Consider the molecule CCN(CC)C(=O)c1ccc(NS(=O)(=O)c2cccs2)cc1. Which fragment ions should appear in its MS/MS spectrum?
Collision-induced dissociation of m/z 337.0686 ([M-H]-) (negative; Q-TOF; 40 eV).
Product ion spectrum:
mass	Int. [%]	ion
82.9956	8	C4H3S-
96.9986	14
146.9578	7	C4H3O2S2-
173.0303	7
190.1109	13	C11H14N2O-
236.9922	95	C10H7NO2S2-
273.1064	13
293.0058	43	C12H9N2O3S2-
307.0213	10	C13H11N2O3S2-
309.0370	47	C13H13N2O3S2-
321.0370	27	C14H13N2O3S2-
337.0685	100	C15H17N2O3S2-
Collision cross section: 181.0
